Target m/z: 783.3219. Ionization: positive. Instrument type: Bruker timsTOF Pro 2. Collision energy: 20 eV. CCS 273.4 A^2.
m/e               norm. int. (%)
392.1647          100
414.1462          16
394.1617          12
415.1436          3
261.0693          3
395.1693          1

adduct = [2M+H]+
neutral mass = 391.1566
formula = C19H25N3O4S
precursor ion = C38H51N6O8S2+
smiles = C(NC(=O)COC(=O)c1sc2nc3n(c(=O)c2c1C)CCCCC3)C(C)C
